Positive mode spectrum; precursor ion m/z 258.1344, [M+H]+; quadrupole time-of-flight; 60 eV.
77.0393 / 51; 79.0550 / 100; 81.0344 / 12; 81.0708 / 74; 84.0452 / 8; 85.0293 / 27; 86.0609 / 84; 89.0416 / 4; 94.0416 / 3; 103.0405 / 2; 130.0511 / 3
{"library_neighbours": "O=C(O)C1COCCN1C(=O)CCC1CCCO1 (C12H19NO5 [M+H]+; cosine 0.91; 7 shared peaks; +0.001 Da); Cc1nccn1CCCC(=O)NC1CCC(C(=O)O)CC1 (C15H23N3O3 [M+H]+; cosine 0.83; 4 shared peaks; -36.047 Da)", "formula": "C12H19NO5", "precursor_ion": "C12H20NO5+", "smiles": "O=C(O)C1CN(C(=O)CCC2CCCO2)CCO1"}
